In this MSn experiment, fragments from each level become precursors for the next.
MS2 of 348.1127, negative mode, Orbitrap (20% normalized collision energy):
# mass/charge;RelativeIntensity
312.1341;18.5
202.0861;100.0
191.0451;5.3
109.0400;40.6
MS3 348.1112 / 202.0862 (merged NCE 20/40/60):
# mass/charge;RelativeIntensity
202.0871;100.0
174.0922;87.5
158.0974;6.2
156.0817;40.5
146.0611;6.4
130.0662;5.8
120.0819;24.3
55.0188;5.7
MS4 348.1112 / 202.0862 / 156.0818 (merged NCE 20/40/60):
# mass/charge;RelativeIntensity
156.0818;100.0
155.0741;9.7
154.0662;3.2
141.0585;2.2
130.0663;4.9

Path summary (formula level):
C17H19ClN3O3-, minus C5H7ClN2O gives C12H12NO2-, minus CH2O2 gives C11H10N-
1. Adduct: [M+Cl]-
2. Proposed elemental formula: C17H19N3O3
3. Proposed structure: Cc1ccc(NC(=O)CCC(=O)NN=Cc2ccco2)c(C)c1
